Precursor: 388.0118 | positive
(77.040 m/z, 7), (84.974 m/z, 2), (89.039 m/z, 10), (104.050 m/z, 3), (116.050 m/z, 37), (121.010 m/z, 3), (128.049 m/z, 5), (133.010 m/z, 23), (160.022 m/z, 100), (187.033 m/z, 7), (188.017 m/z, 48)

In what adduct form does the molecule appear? [M+H]+
Neutral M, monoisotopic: 387.0041
Formula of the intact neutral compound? C17H14BrN3OS
Proposed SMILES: CCN(C(=O)c1csc(-c2ccccc2)n1)c1ccc(Br)cn1
Instrument: Bruker timsTOF Pro 2
Which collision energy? 60 eV
CCS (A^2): 181.4
